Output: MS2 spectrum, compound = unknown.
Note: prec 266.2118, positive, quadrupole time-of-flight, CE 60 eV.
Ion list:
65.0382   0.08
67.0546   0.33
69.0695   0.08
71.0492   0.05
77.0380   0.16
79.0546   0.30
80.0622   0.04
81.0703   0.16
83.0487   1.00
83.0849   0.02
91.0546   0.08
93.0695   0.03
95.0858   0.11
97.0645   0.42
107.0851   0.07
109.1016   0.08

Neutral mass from [M+H-H2O]+: 266.2118 + 17.0033 = 283.2151 Da.
10 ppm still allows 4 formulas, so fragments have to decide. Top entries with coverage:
C16H29NO3 +1.2 ppm, 100%
C9H26FN7O2 +6.7 ppm, 6%
C14H28F3NO +9.8 ppm, 3%
Since C16H29NO3 explains more fragment intensity than any rival, it was chosen (+1.2 ppm, RDBE 3).
Fragment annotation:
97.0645 C6H9O+, loss of C10H19NO
95.0858 C7H11+, loss of C9H17NO2
83.0487 C5H7O+, loss of C11H21NO
81.0703 C6H9+, loss of C10H19NO2
79.0546 C6H7+, loss of C10H21NO2
77.0380 C6H5+, loss of C10H23NO2
67.0546 C5H7+, loss of C11H21NO2
The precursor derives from N-[(2-hydroxy-1-methylcyclohexyl)methyl]-2-(oxan-4-yl)propanamide (C16H29NO3), SMILES CC(C(=O)NCC1(C)CCCCC1O)C1CCOCC1.
